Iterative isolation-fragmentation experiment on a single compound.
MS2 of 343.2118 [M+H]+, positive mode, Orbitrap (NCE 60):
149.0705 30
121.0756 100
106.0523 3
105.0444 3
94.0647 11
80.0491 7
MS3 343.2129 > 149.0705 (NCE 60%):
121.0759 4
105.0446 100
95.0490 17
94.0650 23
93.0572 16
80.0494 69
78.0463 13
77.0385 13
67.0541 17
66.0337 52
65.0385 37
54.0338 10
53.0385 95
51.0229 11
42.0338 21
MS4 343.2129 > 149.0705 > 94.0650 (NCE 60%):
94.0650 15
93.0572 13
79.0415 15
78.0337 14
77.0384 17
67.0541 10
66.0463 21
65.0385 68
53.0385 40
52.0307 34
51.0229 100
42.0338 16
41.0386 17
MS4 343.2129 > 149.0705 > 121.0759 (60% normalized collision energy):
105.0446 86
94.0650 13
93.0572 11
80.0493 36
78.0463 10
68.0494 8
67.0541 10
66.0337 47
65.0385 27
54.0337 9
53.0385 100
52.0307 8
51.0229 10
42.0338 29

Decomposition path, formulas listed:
C19H27N4O2+ -(C11H18N2O)-> C8H9N2O+ -(C2HNO)-> C6H8N+
C19H27N4O2+ -(C11H18N2O)-> C8H9N2O+ -(CO)-> C7H9N2+
Empirical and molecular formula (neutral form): C19H26N4O2. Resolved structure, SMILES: Cc1ccc(C(CNC(=O)c2cnn(C)c2C2CC2)N2CCCC2)o1.
